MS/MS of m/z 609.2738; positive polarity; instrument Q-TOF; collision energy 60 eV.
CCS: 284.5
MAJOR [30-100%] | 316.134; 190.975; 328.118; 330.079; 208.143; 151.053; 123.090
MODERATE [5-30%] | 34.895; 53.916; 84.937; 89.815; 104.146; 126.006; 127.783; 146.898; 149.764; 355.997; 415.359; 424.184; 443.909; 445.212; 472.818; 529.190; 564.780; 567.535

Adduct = [2M+Na]+
Formula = C16H20FNO3
Smiles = CCc1ccc(F)cc1C(=O)N1CCCCC1CC(=O)O
